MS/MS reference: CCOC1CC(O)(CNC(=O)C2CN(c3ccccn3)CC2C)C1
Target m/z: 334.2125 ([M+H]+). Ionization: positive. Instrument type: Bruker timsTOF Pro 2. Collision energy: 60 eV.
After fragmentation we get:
78.0342 530
107.0610 594
121.0402 182
130.0657 202
131.0631 149
144.0804 400
145.0776 405
146.0843 366
156.0691 311
159.0929 184
161.1081 547
171.0926 999
174.0797 164
189.1036 375
